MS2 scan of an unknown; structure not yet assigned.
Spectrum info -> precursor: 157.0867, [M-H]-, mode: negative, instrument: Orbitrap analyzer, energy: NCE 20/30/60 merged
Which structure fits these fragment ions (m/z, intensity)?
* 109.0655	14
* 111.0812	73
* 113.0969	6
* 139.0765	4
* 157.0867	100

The [M-H]- assignment implies a neutral mass of 157.0867 + 1.0073 = 158.0940 Da.
With 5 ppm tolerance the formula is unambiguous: C8H14O3 (-2.0 ppm, RDBE 2).
Interpretation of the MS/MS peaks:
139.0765 C8H11O2-, loss of water (H2O)
113.0969 C7H13O-, loss of carbon dioxide (CO2)
111.0812 C7H11O-, loss of formic acid (or H2O + CO) (CH2O2)
109.0655 C7H9O-, loss of CH4O2
Bond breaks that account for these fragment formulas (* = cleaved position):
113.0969 *CC1CCCCC1O
111.0812 *CC1CCCCC1O
Our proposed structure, OC1CCCCC1CC(=O)O, matches the formula C8H14O3.
